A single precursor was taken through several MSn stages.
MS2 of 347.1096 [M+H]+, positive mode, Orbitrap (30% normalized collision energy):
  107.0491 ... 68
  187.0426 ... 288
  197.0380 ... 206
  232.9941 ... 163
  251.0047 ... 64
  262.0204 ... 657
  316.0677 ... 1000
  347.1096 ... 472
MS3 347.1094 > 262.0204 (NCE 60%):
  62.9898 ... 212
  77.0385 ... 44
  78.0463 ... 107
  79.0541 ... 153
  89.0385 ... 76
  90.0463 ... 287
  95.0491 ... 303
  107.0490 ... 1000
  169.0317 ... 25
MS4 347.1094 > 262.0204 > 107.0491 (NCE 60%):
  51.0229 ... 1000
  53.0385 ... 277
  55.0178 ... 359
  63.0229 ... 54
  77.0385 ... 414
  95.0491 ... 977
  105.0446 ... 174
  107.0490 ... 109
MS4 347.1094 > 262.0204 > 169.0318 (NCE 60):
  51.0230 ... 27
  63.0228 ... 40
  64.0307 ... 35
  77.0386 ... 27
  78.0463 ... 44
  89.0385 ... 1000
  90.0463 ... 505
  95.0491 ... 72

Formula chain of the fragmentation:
C14H23N2O4S2+ -(C5H11N)-> C9H12NO4S2+ -(CH3NO2S)-> C8H9O2S+
{"formula": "C14H22N2O4S2", "smiles": "Cc1ccc(S(C)(=O)=O)cc1S(=O)(=O)N1CCC(NC)CC1"}
